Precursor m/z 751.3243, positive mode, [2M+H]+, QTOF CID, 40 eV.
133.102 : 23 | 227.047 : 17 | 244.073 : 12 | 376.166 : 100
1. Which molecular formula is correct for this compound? C22H21N3O3
2. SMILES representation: Cc1ccc(C)c(C(C)NC(=O)Cn2cnc3c(oc4ccccc43)c2=O)c1
